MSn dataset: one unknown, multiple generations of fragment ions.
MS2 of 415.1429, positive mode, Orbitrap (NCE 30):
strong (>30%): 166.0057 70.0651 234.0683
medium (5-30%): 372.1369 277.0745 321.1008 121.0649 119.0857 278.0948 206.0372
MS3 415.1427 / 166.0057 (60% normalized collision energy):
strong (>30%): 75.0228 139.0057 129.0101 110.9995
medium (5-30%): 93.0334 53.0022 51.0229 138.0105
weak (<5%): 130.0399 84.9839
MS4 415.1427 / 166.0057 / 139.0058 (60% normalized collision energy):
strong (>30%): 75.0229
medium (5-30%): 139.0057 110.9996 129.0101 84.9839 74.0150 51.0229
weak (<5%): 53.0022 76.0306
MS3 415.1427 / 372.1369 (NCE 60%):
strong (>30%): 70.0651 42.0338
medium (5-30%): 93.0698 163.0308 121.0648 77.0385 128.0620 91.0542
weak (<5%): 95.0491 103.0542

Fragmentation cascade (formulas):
C22H24ClN2O4+, minus C14H19NO3 gives C8H5ClNO+
C22H24ClN2O4+, minus CHNO gives C21H23ClNO3+
- What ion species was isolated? [M+H]+
- What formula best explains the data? C22H23ClN2O4
- Output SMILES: CCN1C(=O)NC(c2ccc(Cl)cc2)C(C(=O)OCCOc2ccccc2)=C1C
